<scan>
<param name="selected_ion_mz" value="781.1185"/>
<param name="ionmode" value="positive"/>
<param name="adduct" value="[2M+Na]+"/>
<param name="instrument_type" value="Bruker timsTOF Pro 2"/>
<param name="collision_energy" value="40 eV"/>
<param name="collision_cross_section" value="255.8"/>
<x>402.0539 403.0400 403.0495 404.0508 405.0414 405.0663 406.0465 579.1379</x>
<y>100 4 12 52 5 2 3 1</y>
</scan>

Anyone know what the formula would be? C18H18ClNO4S.
